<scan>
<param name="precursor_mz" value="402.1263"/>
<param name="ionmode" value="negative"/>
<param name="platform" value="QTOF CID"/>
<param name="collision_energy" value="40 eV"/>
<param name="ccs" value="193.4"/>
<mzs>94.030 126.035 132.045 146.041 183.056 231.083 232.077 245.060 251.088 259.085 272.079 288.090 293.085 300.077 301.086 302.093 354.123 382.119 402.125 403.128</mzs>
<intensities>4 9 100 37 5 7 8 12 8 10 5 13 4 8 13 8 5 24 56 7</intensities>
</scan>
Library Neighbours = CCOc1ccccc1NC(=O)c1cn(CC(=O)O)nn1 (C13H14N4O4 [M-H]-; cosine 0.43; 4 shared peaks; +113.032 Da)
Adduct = [M-H]-
Candidate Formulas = C23H18FN3O3 (+0.9 ppm), C12H26FN5O5S2 (-5.9 ppm), C15H27F2NO5S2 (+9.2 ppm); 150 CHNOPSFCl formulas within 10 ppm
Formula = C23H18FN3O3
Fragments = 382.119 C23H16N3O3-, 288.090 C18H12N2O2-, 259.085 C17H11N2O-, 146.041 C9H5FN-, 132.045 C8H6NO-
Smiles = Cc1ccc(O)c(-c2n[nH]c3c2C(c2ccccc2F)N(Cc2ccco2)C3=O)c1
